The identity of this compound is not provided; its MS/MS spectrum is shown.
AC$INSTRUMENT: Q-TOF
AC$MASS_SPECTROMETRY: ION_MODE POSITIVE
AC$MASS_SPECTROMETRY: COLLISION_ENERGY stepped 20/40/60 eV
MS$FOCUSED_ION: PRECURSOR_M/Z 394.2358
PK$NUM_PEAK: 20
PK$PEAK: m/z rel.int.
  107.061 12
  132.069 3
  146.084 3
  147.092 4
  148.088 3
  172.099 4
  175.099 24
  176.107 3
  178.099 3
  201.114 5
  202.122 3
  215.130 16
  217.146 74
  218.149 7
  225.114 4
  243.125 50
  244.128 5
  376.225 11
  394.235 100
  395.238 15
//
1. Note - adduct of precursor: [M+H]+
2. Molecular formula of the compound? C21H27N7O
3. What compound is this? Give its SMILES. Cc1cc(C)nc(-n2cc(C(=O)Nc3cc(C4CCCC4)[nH]n3)c(C(C)C)n2)n1
4. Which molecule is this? N-(5-cyclopentyl-1H-pyrazol-3-yl)-1-(4,6-dimethylpyrimidin-2-yl)-3-(propan-2-yl)-1H-pyrazole-4-carboxamide
